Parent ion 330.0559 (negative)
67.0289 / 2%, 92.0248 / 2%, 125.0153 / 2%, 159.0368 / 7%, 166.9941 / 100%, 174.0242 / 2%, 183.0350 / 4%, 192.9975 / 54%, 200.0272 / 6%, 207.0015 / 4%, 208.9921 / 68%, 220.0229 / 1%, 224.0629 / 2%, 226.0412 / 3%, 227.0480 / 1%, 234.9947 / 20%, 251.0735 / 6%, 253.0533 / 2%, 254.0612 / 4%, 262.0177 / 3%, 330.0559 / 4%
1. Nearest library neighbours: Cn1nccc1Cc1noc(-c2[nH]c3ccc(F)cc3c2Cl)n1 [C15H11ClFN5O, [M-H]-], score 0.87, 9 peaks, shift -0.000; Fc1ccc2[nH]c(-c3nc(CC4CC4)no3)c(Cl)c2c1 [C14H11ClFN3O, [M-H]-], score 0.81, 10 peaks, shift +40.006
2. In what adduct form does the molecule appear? [M-H]-
3. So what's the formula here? C15H11ClFN5O
4. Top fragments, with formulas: 166.9941 C8H3ClFN-
5. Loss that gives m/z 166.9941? C7H7N4O
6. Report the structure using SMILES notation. [nH]1c(-c2nc(C(C)n3ccnc3)no2)c(Cl)c2cc(F)ccc12
7. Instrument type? Bruker timsTOF Pro 2
8. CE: 40 eV
9. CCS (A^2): 186.2
